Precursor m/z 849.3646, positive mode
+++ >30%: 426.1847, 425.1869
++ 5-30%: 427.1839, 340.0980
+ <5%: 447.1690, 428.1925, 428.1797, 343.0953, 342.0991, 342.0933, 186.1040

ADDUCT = [2M+H]+
FORMULA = C22H25ClN6O
RDBE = 13
GROUPS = amide, pyridine, piperidine, pyrazole, aryl chloride
SMILES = Cc1cc(C)n(-c2ccc(CNc3ncc(C(=O)N4CCCCC4)cc3Cl)cn2)n1
INSTRUMENT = Bruker timsTOF Pro 2
COLLISION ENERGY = 20/40/60 eV combined
CCS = 262.9
